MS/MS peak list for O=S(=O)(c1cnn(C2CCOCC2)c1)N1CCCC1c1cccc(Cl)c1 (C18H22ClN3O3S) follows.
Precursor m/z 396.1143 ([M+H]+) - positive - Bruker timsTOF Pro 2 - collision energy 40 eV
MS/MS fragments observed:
intense (above 30% of base peak): 130.9918 [C3H3N2O2S+] 165.0472 [C10H10Cl+]. moderate (5-30%): 85.0661 [C5H9O+] 125.0158 [C7H6Cl+] 129.0708 [C10H9+] 130.0784 [C10H10+] 160.0180 180.0579 [C10H11ClN+] 200.0496 215.0493 219.0282 312.0577 [C13H15ClN3O2S+].
